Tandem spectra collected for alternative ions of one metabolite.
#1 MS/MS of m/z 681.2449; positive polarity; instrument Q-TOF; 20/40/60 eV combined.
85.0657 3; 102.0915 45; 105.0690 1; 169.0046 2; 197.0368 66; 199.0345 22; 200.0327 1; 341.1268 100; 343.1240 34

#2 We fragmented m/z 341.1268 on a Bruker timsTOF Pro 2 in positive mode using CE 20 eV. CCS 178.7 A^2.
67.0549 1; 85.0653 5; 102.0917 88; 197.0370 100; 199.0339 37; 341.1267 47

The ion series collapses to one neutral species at 340.1188 from 681.2449 as [2M+H]+; 340.1195 from 341.1268 as [M+H]+.
FORMULA: C16H21ClN2O4
FRAGMENTS: from the [2M+H]+ precursor, 341.1268 C16H22ClN2O4+, 197.0368 C10H10ClO2+, 102.0915 C5H12NO+, 85.0657 C5H9O+
SMILES: O=C(NCc1cc(Cl)c2c(c1)OCCCO2)NCC1CCOC1
